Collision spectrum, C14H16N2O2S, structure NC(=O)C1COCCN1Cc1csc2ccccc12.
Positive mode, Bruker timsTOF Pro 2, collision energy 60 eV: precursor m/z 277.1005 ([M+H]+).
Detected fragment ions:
HIGH (>30%): 147.027 [C9H7S+] | MID (5-30%): 103.055 115.055 | LOW (<5%): 68.980 77.039 [C6H5+] 121.011
